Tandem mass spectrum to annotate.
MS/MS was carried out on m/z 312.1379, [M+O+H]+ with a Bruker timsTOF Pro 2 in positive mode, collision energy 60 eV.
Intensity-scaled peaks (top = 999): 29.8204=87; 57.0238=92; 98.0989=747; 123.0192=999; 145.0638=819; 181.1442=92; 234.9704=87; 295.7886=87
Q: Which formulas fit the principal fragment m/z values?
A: 123.0192 C5H3N2O2+
Q: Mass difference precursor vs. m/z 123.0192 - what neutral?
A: C9H19NOS
Q: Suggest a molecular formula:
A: C14H21N3O2S
Q: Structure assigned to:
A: 1-{5H,6H,8H-imidazo[2,1-c][1,4]oxazine-2-carbonyl}-3-[(methylsulfanyl)methyl]piperidine
Q: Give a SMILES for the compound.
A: N1(C(=O)c2cn3c(n2)COCC3)CCCC(CSC)C1
